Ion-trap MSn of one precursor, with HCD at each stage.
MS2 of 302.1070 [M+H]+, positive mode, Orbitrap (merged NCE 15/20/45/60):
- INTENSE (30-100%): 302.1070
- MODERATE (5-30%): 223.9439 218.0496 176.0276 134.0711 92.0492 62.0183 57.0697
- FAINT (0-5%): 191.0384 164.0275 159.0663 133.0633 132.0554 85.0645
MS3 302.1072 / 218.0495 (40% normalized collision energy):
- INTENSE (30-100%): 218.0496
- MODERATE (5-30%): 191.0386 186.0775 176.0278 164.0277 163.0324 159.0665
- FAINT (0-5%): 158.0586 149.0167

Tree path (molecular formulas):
C14H16N5OS+, minus C5H8O gives C9H8N5S+
Formula	C14H15N5OS
Smiles	CC(C)CC(=O)Nc1cccc(-c2nn3cnnc3s2)c1
